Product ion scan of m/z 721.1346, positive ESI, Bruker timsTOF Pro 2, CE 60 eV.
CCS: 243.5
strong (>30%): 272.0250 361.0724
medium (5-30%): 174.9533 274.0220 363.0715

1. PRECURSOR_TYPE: [2M+H]+
2. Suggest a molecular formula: C15H18Cl2N2O4
3. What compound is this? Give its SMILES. CN(CC(=O)O)CC1CN(C(=O)c2cc(Cl)ccc2Cl)CCO1
